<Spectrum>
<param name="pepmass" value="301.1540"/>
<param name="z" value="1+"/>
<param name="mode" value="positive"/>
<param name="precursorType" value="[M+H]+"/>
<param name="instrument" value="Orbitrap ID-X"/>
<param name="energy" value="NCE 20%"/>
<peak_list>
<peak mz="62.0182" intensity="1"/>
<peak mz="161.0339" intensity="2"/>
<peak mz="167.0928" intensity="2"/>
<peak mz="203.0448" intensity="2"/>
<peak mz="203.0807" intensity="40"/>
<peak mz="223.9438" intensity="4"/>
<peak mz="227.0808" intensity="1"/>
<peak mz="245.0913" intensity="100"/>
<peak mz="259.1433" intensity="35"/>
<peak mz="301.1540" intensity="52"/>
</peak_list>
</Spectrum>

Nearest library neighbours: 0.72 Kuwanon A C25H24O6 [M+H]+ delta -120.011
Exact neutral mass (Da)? 300.1465
Formula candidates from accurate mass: C9H24N4O5S (-0.1 ppm), C12H21ClN6O (+0.6 ppm), C10H25FN4OS2 (+4.5 ppm); 15 CHNOPSFCl formulas within 5 ppm
Candidate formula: C12H21ClN6O
Major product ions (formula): 259.1433 C10H20ClN6+, 245.0913 C8H14ClN6O+, 203.0807 C6H12ClN6+
Elucidated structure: CCCCN(NC(C)=O)c1nc(Cl)nc(NC(C)C)n1
